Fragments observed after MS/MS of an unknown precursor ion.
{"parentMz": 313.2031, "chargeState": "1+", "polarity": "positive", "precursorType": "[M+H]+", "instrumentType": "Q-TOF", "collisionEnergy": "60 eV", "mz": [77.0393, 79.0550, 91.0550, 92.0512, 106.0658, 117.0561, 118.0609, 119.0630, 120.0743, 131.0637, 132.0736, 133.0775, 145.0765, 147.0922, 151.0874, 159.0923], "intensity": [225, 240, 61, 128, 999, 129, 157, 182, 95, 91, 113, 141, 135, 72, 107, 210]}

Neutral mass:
312.1950
What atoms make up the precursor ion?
C18H25N4O+
Major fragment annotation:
106.0658 C7H8N+; 79.0550 C6H7+; 77.0393 C6H5+
Assign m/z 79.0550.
C6H7+
What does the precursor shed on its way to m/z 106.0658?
C11H17N3O
Based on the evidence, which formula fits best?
C18H24N4O
Q: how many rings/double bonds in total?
9
functional_groups:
methoxy; tertiary amine; pyridine; piperidine; pyrimidine
Deduced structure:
COCc1nccc(C2CCCN(Cc3ncccc3C)C2)n1
Chemical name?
2-(methoxymethyl)-4-{1-[(3-methylpyridin-2-yl)methyl]piperidin-3-yl}pyrimidine
